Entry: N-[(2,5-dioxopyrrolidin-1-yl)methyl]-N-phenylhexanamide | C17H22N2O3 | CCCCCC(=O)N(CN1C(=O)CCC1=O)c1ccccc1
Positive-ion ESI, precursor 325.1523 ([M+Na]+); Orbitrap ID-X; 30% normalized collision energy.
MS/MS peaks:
- tall: 106.0648 122.0209 325.1529
- medium: 220.0946
